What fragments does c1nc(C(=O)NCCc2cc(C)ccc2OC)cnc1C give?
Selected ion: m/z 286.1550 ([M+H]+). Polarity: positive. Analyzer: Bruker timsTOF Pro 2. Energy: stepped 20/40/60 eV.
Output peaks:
77.0388 6
91.0547 37
93.0705 3
103.0547 6
104.0623 6
115.0547 8
117.0705 17
119.0861 23
133.0657 3
134.0732 16
149.0968 100
286.1554 9
Collision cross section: 167.1
